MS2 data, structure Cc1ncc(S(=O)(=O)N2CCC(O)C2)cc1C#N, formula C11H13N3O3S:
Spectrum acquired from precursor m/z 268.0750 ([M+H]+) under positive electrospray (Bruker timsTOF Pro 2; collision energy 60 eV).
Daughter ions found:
strong (>30%): 91.0424 [C6H5N+] 105.0452 [C6H5N2+] 118.0533 [C7H6N2+]
medium (5-30%): 68.0504 [C4H6N+] 78.0350 80.0502 86.0610 [C4H8NO+] 92.0374 92.0499 [C6H6N+] 103.0296 [C6H3N2+] 107.0608 117.0454 [C7H5N2+]
